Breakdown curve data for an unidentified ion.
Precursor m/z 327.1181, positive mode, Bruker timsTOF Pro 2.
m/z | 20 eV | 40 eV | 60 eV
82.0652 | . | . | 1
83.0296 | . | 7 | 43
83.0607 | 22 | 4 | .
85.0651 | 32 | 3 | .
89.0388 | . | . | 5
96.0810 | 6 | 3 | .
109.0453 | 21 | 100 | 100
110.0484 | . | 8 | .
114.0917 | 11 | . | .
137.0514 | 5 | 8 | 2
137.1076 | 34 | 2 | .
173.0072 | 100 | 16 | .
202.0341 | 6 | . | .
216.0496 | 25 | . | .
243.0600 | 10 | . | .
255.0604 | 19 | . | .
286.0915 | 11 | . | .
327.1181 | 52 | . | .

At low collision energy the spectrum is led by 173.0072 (C7H6FO2S+); at high energy, 109.0453 (C7H6F+) takes over.
- What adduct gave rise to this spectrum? [M+H]+
- Which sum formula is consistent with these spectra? C15H19FN2O3S
- Elucidated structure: Cc1cc(S(=O)(=O)N(CCC#N)CC2CCOC2)ccc1F
